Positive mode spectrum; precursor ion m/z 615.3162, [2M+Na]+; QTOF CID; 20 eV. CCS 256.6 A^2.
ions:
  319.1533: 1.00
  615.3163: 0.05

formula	C17H20N4O
